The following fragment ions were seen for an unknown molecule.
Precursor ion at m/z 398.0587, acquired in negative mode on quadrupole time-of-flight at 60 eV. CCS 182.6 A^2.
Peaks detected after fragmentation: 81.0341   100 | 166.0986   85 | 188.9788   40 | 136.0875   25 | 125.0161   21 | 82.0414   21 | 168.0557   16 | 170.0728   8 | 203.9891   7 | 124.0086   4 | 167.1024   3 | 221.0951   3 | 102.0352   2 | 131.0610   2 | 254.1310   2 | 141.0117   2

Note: [M-H]- assumed; M = 398.0587 + 1.0073 = 399.0660 Da.
Accurate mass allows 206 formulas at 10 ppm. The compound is C16H18ClN3O5S (+1.0 ppm, 9 rings plus double bonds).
Formulas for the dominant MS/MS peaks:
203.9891 C7H7ClNO2S-, loss of C9H10N2O3
188.9788 C7H6ClO2S-, loss of C9H11N3O3
166.0986 C8H12N3O-, loss of C8H5ClO4S
136.0875 C7H10N3-, loss of C9H7ClO5S
125.0161 C7H6Cl-, loss of C9H11N3O5S
Fragment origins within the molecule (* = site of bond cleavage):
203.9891 *NS(=O)(=O)c1cc(*)c(C)c(Cl)c1
188.9788 *c1cc(S(*)(=O)=O)cc(Cl)c1C
166.0986 *Nc1ccn(C2CCOCC2)n1
125.0161 *c1cc(*)c(C)c(Cl)c1
Compound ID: 3-chloro-2-methyl-5-{[1-(oxan-4-yl)-1H-pyrazol-3-yl]sulfamoyl}benzoic acid; molecular formula C16H18ClN3O5S; SMILES Cc1c(Cl)cc(S(=O)(=O)Nc2ccn(C3CCOCC3)n2)cc1C(=O)O
